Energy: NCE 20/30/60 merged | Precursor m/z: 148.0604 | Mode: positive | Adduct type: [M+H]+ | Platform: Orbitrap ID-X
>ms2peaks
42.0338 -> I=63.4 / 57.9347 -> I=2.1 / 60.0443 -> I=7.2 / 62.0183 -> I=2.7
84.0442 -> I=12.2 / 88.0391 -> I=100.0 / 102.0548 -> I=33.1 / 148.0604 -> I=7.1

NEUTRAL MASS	147.0532
FORMULA	C5H9NO4
CLASS	Carboxylic acids and derivatives / Amino acids, peptides, and analogues
SMILES	CNC(CC(=O)O)C(=O)O
NAME	N-methyl-D-aspartic acid
